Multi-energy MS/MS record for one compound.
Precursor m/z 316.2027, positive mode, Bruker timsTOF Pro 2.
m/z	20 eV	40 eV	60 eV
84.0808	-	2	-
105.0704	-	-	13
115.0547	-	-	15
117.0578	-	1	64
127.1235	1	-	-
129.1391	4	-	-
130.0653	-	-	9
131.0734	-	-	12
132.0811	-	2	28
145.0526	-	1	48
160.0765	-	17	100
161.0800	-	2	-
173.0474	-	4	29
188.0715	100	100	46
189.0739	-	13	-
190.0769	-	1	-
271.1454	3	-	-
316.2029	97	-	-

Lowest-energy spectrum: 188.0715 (C11H10NO2+) on top. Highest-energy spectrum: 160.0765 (C10H10NO+) on top.
Precursor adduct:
[M+H]+
Molecular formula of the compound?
C18H25N3O2
Annotation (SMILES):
CN(C)C1CCN(C(=O)c2ccc3c(c2)C(C)(C)C(=O)N3)CC1
